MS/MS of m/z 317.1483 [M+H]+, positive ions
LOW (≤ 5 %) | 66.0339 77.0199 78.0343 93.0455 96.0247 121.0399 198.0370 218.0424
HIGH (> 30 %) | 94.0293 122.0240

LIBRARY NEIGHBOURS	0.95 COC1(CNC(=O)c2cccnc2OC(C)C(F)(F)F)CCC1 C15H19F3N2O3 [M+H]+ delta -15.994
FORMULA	C15H19F3N2O2
FRAGMENTS	218.0424 C9H7F3NO2+; 122.0240 C6H4NO2+; 94.0293 C5H4NO+
SMILES	CC(Oc1ncccc1C(=O)NCC1(C)CCC1)C(F)(F)F
INSTRUMENT	Bruker timsTOF Pro 2
COLLISION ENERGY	60 eV
CCS	168.4
